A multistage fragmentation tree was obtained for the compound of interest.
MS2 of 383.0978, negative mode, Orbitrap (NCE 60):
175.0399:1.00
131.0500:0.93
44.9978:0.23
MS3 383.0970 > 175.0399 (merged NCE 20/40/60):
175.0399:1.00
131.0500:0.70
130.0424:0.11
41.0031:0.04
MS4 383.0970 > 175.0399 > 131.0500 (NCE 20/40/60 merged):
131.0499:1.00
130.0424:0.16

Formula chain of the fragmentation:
C17H19O10- -(C7H12O7)-> C10H7O3- -(CO2)-> C9H7O-
1. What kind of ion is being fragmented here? [M+HCOO]-
2. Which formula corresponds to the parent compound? C16H18O8
3. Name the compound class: Coumarin glycosides
4. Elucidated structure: Cc1cccc2oc(=O)cc(OC3OC(CO)C(O)C(O)C3O)c12
5. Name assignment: Gerberinside
